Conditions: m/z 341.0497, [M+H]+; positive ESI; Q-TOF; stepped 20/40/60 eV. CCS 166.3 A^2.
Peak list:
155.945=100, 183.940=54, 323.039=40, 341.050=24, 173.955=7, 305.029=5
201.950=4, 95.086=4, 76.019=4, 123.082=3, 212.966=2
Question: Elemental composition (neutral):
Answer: C14H17BrN2O3
Question: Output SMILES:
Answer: O=C(O)CCC1CCCCN1C(=O)c1ccc(Br)cn1
